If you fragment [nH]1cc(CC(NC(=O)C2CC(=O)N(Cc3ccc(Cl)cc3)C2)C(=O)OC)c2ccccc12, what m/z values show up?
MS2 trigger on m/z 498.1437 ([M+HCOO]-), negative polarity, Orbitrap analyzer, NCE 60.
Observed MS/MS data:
	41.9980,26 "CNO-"
	81.0212,7
	84.0083,17 "C3H2NO2-"
	95.0130,17 "C5H3O2-"
	96.0446,15 "C5H6NO-"
	110.0239,28 "C5H4NO2-"
	116.0497,10 "C8H6N-"
	124.0394,70 "C6H6NO2-"
	138.0186,100
	148.0267,15
	166.0052,37 "C8H5ClNO-"
	170.0446,36 "C7H8NO4-"
	206.0362,15
	208.0519,18
	222.0187,15
	223.0263,32
	234.0312,17
	236.0466,17
	263.0575,31
	291.0524,82 "C14H12ClN2O3-"
